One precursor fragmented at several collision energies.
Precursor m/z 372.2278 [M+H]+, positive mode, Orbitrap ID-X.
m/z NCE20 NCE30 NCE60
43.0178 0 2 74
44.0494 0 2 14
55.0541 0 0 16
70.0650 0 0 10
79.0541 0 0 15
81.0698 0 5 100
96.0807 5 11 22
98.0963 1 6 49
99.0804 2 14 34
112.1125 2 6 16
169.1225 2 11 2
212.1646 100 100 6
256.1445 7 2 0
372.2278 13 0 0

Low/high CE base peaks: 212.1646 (C12H22NO2+) / 81.0698 (C6H9+).
FRAGMENTS	212.1646 C12H22NO2+; 169.1225 C10H17O2+; 112.1125 C7H14N+; 99.0804 C6H11O+; 98.0963 C6H12N+; 96.0807 C6H10N+; 81.0698 C6H9+; 79.0541 C6H7+
FORMULA	C21H29N3O3
SMILES	Cc1ccc(-c2nnc(CN3CCC(OCC4CCCCO4)CC3)o2)cc1
